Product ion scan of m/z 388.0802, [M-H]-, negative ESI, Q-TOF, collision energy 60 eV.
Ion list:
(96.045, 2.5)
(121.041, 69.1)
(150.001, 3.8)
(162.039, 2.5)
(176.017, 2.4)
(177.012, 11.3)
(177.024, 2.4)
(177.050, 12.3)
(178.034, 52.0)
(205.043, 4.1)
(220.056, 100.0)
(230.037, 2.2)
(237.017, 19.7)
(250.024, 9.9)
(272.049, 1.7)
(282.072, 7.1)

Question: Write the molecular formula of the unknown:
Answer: C18H19N3O3S2
Question: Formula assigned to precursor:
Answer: C18H18N3O3S2-
Question: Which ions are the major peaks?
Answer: 237.017 C10H9N2OS2-; 205.043 C10H9N2OS-; 177.050 C9H9N2S-; 177.012 C8H5N2OS-; 150.001 C7H4NOS-
Question: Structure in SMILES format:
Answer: CC(Sc1nc2sc3c(c2c(=O)[nH]1)CCCC3)C(=O)NCc1ccco1
